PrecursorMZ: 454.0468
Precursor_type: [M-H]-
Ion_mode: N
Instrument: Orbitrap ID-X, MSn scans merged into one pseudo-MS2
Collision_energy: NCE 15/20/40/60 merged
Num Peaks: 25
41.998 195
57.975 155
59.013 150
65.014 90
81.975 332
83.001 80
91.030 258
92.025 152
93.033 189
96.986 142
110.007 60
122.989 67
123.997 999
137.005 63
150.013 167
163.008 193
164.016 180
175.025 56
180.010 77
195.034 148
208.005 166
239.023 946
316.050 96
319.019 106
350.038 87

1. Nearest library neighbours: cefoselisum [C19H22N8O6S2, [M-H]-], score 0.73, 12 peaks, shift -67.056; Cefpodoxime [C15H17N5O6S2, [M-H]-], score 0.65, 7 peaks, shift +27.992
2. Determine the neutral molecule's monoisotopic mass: 455.0569
3. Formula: C16H17N5O7S2
4. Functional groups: carboxylic acid, ester, amide, lactam, thioether, thiazole
5. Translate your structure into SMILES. CON=C(C(=O)NC1C(=O)N2C(C(=O)O)=C(COC(C)=O)CSC12)c1csc(N)n1
6. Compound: cefotaxime
7. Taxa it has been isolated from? Melodinus khasianus, Melodinus cochinchinensis
